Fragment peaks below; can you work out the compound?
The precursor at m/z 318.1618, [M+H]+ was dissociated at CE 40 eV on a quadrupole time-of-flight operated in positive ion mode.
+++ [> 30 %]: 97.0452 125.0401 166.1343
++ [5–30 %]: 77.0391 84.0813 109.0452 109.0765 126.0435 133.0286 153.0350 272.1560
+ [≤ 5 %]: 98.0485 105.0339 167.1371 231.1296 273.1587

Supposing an [M+H]+ ion, M works out to 318.1618 - 1.0073 = 317.1545 Da.
Formula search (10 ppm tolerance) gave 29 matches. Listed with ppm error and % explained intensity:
C17H20FN3O2 +1.8 ppm, 99%
C14H21F2N3O3 -1.8 ppm, 97%
C15H25FNO3P -3.4 ppm, 96%
Going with C17H20FN3O2 here - most fragments fit it, +1.8 ppm off, RDBE 9.
Proposed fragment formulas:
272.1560 C16H19FN3+, loss of formic acid (or H2O + CO) (CH2O2)
166.1343 C9H16N3+, loss of C8H5FO2
153.0350 C8H6FO2+, loss of C9H15N3
125.0401 C7H6FO+, loss of C10H15N3O
109.0765 C6H9N2+, loss of C11H12FNO2
109.0452 C7H6F+, loss of C10H15N3O2; fluorobenzyl
97.0452 C6H6F+, loss of C11H15N3O2
Hit: 2-(2-fluorophenyl)-2-[4-(1-methyl-1H-pyrazol-5-yl)piperidin-1-yl]acetic acid, C17H20FN3O2, Cn1nccc1C1CCN(C(C(=O)O)c2ccccc2F)CC1
